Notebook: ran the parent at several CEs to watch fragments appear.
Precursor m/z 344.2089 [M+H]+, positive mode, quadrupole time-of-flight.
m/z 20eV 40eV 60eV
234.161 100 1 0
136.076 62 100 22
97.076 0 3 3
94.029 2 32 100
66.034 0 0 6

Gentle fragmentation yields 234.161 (C13H20N3O+) as the main ion, while stronger fragmentation makes 94.029 (C5H4NO+) the main ion.
Q: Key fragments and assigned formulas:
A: 234.161 C13H20N3O+, 136.076 C8H10NO+, 94.029 C5H4NO+
Q: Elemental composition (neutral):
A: C18H25N5O2
Q: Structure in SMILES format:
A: CC(C)n1cccc1C(=O)N1CCN(C)C(c2nc(C3CC3)no2)C1
Q: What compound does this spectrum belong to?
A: 2-(3-cyclopropyl-1,2,4-oxadiazol-5-yl)-1-methyl-4-[1-(propan-2-yl)-1H-pyrrole-2-carbonyl]piperazine
